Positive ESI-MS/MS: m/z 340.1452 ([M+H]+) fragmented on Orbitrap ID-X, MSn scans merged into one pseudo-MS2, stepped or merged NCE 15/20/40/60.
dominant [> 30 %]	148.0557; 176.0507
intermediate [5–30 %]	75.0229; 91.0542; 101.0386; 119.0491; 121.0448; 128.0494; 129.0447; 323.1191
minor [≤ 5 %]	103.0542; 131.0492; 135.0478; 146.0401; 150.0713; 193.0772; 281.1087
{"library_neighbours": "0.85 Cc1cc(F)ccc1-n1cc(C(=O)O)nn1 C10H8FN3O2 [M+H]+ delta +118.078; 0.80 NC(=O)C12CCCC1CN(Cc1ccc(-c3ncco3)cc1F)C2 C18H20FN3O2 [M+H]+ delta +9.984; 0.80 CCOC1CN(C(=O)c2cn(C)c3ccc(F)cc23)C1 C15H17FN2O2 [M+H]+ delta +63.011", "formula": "C19H18FN3O2", "fragments": "176.0507 C10H7FNO+, 148.0557 C9H7FN+, 119.0491 C8H7O+", "groups": "amide; benzene ring; indole; aryl fluoride", "smiles": "Cn1cc(C(=O)NC(CC(N)=O)c2ccccc2)c2cc(F)ccc21"}
